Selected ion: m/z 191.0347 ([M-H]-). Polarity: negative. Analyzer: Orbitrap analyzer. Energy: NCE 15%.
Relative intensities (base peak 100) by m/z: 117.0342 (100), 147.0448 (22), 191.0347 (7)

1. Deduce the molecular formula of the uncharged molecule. C10H8O4
2. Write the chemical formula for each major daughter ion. 147.0448 C9H7O2-; 117.0342 C8H5O-
3. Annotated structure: O=C(O)c1oc2ccccc2c1CO
